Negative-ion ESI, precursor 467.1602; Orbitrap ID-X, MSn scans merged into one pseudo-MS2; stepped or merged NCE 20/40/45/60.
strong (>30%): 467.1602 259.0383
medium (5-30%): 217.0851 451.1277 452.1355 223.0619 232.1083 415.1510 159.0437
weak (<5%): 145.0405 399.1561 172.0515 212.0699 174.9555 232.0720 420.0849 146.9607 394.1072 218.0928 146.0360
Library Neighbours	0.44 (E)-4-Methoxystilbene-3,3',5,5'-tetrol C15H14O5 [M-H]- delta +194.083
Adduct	[M-H]-
Candidate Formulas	C23H25ClN6O3 (-0.4 ppm), C20H34ClO8P (-1.1 ppm), C15H31F2N2O10P (-2.1 ppm), C18H34Cl2N6S2 (+2.4 ppm), C17H26F6N2O6 (-4.3 ppm); 157 CHNOPSFCl formulas within 5 ppm
Formula	C23H25ClN6O3
Precursor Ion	C23H24ClN6O3-
Fragments	452.1355 C22H21ClN6O3-, 451.1277 C22H20ClN6O3-, 259.0383 C12H8ClN4O-
Rdbe	14
Smiles	CNC(=O)c1ccccc1Nc1nc(Nc2ccc(N3CCOCC3)cc2OC)ncc1Cl
